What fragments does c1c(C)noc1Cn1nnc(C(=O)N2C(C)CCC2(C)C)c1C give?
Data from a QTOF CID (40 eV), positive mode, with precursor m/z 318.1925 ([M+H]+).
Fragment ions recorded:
```
205.0727;20
179.1186;3
166.1473;3
151.1232;7
149.0721;6
137.0719;33
136.0406;6
125.0721;3
110.0596;3
108.0456;9
107.0612;3
97.1022;25
97.0771;5
96.0456;100
82.0296;3
80.0506;3
```
CCS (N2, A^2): 177.3
